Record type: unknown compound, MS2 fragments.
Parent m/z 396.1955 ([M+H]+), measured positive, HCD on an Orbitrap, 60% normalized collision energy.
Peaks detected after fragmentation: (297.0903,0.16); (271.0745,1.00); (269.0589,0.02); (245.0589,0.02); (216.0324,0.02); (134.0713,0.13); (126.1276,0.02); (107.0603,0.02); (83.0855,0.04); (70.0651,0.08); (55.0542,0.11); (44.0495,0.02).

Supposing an [M+H]+ ion, M works out to 396.1955 - 1.0073 = 395.1882 Da.
Entry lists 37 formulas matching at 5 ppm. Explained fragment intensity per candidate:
C17H23F2N7O2 +0.2 ppm, 100%
C19H29N3O4S +0.9 ppm, 100%
C22H26ClN5 +1.4 ppm, 100%
C17H31F2N3OS2 +1.4 ppm, 92%
Equal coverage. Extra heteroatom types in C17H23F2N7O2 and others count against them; C22H26ClN5 stands (+1.4 ppm, RDBE 12).
Identify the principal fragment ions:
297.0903 C16H14ClN4+, loss of C6H13N
271.0745 C14H12ClN4+, loss of C8H15N
83.0855 C6H11+, loss of C16H16ClN5
70.0651 C4H8N+, loss of C18H19ClN4
55.0542 C4H7+, loss of C18H20ClN5
Explained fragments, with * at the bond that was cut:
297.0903 *CCN(CC*)c1nccn2nc(-c3ccc(Cl)cc3)cc12
83.0855 *C1CCCCC1
Final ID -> Clc1ccc(-c2cc3c(N4CCN(C5CCCCC5)CC4)nccn3n2)cc1 | C22H26ClN5
